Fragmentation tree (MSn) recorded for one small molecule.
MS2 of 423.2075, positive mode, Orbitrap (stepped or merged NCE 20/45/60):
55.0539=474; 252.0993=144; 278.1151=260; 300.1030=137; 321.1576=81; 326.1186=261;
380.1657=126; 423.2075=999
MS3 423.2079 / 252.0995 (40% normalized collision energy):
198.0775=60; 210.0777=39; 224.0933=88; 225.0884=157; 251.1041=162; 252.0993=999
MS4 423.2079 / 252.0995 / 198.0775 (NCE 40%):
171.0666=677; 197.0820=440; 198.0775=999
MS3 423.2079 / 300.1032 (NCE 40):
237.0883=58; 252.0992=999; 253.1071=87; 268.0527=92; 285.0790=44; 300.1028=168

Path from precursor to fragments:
C21H27N8S+, minus C9H17NS gives C12H10N7+, minus C2H2N2 gives C10H8N5+
Identify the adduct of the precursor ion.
[M+H]+
MolecularFormula:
C21H26N8S
What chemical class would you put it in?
Diazinanes / Piperazines
Best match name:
KHK-IN-1
Q: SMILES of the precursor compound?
CSc1ccccc1Nc1nc(N2CCNCC2)nc2c(NCC3CC3)ncnc12
